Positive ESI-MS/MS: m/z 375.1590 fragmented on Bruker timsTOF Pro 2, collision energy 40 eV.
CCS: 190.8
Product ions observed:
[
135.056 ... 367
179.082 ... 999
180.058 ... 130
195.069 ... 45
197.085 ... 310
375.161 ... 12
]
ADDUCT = [M+H]+
PRECURSOR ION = C19H24ClN4O2+
FRAGMENTS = 197.085 C10H14ClN2+; 195.069 C10H12ClN2+; 180.058 C10H11ClN+; 179.082 C9H11N2O2+
FORMULA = C19H23ClN4O2
RDBE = 10
SMILES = C1c2c(C(=O)N3CCC(c4ccc(Cl)cn4)CC3)n[nH]c2C(C)OC1C
NAME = rac-5-chloro-2-{1-[(5R,7S)-5,7-dimethyl-1H,4H,5H,7H-pyrano[3,4-c]pyrazole-3-carbonyl]piperidin-4-yl}pyridine
